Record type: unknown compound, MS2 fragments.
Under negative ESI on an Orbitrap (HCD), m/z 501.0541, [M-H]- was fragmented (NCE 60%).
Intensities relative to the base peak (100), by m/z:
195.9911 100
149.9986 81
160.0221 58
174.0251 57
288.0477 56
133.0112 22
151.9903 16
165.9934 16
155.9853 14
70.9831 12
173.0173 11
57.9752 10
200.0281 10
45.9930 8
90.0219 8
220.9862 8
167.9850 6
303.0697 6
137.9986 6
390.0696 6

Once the [M-H]- adduct is accounted for, M = 501.0541 + 1.0073 = 502.0614 Da.
Mass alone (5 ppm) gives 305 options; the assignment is C24H15ClN6O3S, error -0.2 ppm, RDBE 20.
What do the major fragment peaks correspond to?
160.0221 C9H6NS-, loss of C15H8ClN5O3
155.9853 C6H3ClNO2-, loss of C18H11N5OS
45.9930 NO2-, loss of C24H14ClN5OS
These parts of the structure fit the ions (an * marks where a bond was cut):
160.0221 *c1nc(-c2ccccc2)cs1
155.9853 *c1ccc(Cl)c([N+](=O)[O-])c1
We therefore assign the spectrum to c1cccc(-c2[nH]n(-c3nc(-c4ccccc4)cs3)c(=O)c2N=Nc2ccc(Cl)c([N+](=O)[O-])c2)c1, a compound of formula C24H15ClN6O3S.
